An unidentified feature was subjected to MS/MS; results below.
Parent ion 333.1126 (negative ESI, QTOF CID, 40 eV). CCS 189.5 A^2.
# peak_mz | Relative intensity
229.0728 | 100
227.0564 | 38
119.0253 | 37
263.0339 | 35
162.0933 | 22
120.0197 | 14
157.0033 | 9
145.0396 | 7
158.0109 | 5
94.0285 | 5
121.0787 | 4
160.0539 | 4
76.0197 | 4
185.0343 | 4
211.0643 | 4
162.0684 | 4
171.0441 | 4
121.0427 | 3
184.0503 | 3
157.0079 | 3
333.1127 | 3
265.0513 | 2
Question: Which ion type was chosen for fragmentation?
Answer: [M-H]-
Question: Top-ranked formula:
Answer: C16H19ClN4O2
Question: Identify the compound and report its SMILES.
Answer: Cn1ncc(NCc2ccc(OC3CCCC3)nc2)c(Cl)c1=O
